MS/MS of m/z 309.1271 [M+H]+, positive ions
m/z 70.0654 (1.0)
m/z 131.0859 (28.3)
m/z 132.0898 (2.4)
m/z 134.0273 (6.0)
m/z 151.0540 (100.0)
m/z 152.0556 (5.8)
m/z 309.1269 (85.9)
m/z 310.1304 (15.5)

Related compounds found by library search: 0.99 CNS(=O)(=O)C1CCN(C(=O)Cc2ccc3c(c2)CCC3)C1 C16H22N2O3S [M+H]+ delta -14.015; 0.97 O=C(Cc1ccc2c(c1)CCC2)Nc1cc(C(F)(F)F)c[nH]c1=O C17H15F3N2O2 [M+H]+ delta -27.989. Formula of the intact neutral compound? C15H20N2O3S. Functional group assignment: amide; sulfonamide; benzene ring; pyrrolidine. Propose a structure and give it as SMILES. NS(=O)(=O)C1CCN(C(=O)Cc2ccc3c(c2)CCC3)C1. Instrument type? Bruker timsTOF Pro 2. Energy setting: 20 eV. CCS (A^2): 174.5.
